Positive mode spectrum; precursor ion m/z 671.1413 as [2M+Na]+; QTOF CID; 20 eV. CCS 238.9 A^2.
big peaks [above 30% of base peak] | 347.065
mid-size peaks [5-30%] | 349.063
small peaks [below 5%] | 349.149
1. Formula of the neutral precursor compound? C12H15F3N2O3S
